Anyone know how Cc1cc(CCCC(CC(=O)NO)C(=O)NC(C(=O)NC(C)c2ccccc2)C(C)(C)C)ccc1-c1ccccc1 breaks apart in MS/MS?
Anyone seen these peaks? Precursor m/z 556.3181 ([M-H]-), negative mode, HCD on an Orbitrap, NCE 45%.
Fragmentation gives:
96.0088 [3] [C4H2NO2-] / 167.0946 [7] [C9H13NO2-] / 168.1029 [3] [C9H14NO2-] / 181.1019 [8] [C14H13-] / 202.0743 [2] [C11H10N2O2-] / 233.1651 [37] [C14H21N2O-] / 249.1275 [2] [C18H17O-] / 259.1442 [3] [C15H19N2O2-] / 279.1380 [4] [C19H19O2-] / 289.1228 [3] [C20H17O2-] / 306.1489 [100] [C20H20NO2-] / 314.1627 [12] [C18H22N2O3-] / 319.1566 [25] / 376.2267 [14] [C25H30NO2-] / 523.2952 [14] [C34H39N2O3-]
